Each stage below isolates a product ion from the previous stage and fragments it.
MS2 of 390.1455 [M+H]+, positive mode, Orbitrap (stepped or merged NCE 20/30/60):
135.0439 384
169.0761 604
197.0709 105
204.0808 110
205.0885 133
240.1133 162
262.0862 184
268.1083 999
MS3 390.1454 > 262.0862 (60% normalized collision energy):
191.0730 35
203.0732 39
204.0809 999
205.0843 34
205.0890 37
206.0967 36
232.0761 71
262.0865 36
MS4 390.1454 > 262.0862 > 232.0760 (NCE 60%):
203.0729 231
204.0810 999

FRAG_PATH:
C22H20N3O4+ -(C5H8N2O2)-> C17H12NO2+ -(CH2O)-> C16H10NO+
Question: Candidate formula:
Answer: C22H19N3O4
Question: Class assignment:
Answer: Organoheterocyclic compounds > Indoles and derivatives > Pyridoindoles
Question: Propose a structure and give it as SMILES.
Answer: CN1CC(=O)N2C(Cc3c([nH]c4ccccc34)C2c2ccc3c(c2)OCO3)C1=O
Question: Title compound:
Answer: Tadalafil
